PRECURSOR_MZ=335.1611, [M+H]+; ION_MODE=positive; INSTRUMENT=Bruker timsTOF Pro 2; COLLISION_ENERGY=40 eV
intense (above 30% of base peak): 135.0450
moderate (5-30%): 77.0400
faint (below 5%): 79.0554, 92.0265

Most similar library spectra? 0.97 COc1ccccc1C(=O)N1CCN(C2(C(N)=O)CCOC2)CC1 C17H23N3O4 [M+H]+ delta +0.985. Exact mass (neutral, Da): 334.1529. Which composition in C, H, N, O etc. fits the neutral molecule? C17H22N2O5. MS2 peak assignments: 135.0450 C8H7O2+, 77.0400 C6H5+. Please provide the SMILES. C1COCC1(C(=O)O)N1CCN(C(=O)c2ccccc2OC)CC1.
